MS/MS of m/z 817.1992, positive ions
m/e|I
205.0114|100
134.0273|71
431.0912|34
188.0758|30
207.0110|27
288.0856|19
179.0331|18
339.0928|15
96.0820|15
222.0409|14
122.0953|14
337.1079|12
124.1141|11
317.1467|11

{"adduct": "[2M+H]+", "formula": "C19H21FN2O3S2", "fragments": "288.0856 C16H15FNOS+; 134.0273 C4H8NO2S+; 122.0953 C8H12N+; 96.0820 C6H10N+", "smiles": "O=C(NC(CN1CCCS1(=O)=O)C1CC1)c1ccc(-c2ccccc2F)s1", "instrument": "Bruker timsTOF Pro 2", "collision_energy": "60 eV", "ccs": "268.7"}
